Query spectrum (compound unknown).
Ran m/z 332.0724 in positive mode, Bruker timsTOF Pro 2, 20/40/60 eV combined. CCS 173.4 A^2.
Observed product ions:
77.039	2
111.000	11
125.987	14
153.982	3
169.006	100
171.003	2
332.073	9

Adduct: [M+H]+
Neutral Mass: 331.0645
Precursor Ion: C14H19ClNO4S+
Formula: C14H18ClNO4S
Smiles: COc1cc(Cl)ccc1C(=O)NCC1(CS(C)(=O)=O)CC1
